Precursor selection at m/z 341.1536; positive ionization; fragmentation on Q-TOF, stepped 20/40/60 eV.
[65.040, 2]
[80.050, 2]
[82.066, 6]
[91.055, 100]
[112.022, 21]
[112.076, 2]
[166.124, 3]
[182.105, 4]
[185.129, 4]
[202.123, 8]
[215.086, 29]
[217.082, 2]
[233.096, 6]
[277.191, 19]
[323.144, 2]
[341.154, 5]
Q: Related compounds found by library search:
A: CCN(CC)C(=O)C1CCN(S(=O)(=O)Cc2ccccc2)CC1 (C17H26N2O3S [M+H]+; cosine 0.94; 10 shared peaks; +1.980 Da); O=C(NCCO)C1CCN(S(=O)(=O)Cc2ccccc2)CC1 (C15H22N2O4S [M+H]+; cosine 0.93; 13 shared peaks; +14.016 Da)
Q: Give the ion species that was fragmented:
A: [M+H]+
Q: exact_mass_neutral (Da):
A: 340.1457
Q: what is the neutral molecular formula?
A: C16H24N2O4S
Q: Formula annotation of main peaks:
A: 233.096 C9H17N2O3S+, 215.086 C9H15N2O2S+, 112.022 C5H6NS+, 91.055 C7H7+, 82.066 C5H8N+
Q: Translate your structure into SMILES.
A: O=C(NCCCO)C1CCN(S(=O)(=O)Cc2ccccc2)CC1
